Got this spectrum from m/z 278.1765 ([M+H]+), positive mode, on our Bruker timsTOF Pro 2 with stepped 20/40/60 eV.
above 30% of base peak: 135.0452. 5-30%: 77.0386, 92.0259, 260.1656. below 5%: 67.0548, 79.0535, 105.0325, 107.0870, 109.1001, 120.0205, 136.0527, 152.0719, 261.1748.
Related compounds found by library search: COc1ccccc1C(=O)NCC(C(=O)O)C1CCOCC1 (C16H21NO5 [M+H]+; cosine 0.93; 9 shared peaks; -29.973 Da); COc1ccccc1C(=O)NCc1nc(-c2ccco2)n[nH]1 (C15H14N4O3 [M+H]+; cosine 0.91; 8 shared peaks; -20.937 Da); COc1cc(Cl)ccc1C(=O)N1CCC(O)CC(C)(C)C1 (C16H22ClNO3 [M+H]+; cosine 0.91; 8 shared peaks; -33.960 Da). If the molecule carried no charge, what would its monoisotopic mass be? 277.1678. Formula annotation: C16H23NO3. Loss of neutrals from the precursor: H2O (water) to 260.1656. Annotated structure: COc1ccccc1C(=O)NCC1(O)CCCCCC1.
